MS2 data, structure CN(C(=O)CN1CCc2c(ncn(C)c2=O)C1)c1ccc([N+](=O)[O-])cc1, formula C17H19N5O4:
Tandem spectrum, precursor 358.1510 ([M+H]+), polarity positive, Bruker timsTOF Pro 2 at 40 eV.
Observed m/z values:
92.050	87
121.077	24
137.072	57
149.072	182
151.088	37
176.083	21
178.098	999
Ion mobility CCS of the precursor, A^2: 189.4
